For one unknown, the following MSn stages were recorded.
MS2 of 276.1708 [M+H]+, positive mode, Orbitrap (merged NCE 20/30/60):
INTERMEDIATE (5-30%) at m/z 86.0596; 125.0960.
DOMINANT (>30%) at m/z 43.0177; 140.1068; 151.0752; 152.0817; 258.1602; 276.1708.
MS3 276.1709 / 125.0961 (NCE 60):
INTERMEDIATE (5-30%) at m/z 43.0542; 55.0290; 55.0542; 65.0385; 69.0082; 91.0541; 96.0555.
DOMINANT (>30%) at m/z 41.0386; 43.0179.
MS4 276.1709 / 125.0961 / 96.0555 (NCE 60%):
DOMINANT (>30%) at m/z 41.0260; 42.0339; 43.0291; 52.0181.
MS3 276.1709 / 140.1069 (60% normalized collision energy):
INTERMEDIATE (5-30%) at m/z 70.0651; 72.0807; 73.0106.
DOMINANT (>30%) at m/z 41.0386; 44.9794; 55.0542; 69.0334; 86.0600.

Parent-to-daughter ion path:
C15H22N3O2+, minus C7H9N3O gives C8H13O+
C15H22N3O2+, minus C7H8N2O gives C8H14NO+
Chemical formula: C15H21N3O2. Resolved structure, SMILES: CCc1[nH]nc(NC(=O)c2cc(C(C)C)oc2C)c1C.
